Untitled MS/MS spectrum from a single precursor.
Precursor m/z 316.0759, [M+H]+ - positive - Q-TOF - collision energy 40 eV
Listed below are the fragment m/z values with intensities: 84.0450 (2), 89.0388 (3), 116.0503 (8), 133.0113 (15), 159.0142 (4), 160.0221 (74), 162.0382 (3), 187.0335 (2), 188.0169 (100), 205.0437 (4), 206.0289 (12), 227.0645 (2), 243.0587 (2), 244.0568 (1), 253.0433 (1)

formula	C15H13N3O3S
groups	amide; imide; benzene ring; thiazole
smiles	s1cc(-c2ccccc2)nc1C(=O)NC1CCC(=O)NC1=O
